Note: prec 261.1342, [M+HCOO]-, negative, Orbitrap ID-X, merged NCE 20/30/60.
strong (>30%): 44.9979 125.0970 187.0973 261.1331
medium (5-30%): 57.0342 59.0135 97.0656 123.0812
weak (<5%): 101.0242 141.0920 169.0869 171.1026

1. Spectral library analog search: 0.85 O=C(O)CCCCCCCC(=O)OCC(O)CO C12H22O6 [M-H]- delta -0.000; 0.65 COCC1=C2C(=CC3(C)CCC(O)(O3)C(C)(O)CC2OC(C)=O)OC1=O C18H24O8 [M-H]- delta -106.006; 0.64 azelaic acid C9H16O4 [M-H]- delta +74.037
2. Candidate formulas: C11H20O4 (-0.7 ppm)
3. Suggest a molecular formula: C11H20O4
4. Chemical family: Fatty Acyls / Fatty alcohols
5. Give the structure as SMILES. C(O)(CCCCC)C1CC(CO)OC1=O
